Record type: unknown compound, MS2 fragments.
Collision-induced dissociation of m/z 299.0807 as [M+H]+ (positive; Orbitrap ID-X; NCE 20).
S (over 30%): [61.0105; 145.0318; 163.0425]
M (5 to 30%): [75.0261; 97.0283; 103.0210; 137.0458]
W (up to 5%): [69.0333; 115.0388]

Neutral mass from [M+H]+: 299.0807 - 1.0073 = 298.0734 Da.
Formula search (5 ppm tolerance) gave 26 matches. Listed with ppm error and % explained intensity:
C11H14N4O4S -0.5 ppm, 100%
C10H18O8S +4.0 ppm, 95%
C8H15FN4O5S -4.3 ppm, 95%
C11H14N4O4S accounts for m/z 137.0458 as C5H5N4O+, something the runner-up C10H18O8S cannot do.
Top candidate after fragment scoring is C11H14N4O4S at -0.5 ppm with RDBE 7.
Major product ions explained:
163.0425 C6H11O3S+, loss of C5H4N4O
145.0318 C6H9O2S+, loss of C5H6N4O2
137.0458 C5H5N4O+, loss of C6H10O3S
103.0210 C4H7OS+, loss of C7H8N4O3
97.0283 C5H5O2+, loss of C6H10N4O2S
75.0261 C3H7S+, loss of C8H8N4O4
61.0105 C2H5S+, loss of C9H10N4O4
Superclass/class: 5-deoxyribonucleosides / 5-deoxy-5-thionucleosides
The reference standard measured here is 5'-Methylthioinosine, C11H14N4O4S, CSCC1OC(n2cnc3c(=O)nc[nH]c32)C(O)C1O.
